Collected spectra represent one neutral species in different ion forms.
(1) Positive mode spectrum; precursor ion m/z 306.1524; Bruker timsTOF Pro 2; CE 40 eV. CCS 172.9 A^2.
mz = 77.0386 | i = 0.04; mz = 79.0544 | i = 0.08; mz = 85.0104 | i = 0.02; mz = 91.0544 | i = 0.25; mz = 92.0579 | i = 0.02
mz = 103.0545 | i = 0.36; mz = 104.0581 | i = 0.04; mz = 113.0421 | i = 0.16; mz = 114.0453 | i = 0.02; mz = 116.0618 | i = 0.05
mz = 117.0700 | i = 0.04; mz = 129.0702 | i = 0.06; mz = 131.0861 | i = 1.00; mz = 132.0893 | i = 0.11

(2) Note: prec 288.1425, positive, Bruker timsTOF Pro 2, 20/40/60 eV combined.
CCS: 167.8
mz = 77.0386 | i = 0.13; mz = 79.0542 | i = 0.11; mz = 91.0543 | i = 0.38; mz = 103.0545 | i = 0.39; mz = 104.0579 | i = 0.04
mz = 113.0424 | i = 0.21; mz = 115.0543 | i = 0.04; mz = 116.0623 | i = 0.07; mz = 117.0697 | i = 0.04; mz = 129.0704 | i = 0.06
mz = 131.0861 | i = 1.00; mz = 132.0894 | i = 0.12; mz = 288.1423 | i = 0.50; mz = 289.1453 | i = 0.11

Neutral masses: 305.1451 from 306.1524 as [M+H]+, 305.1458 from 288.1425 as [M+H-H2O]+.
FORMULA: C17H23NO2S
FRAGMENTS: from the [M+H-H2O]+ precursor, 131.0861 C10H11+; 113.0424 C6H9S+; 103.0545 C8H7+; 91.0543 C7H7+; 77.0386 C6H5+
SMILES: O=C(NCC1(O)CCSCC1)C1(c2ccccc2)CCC1
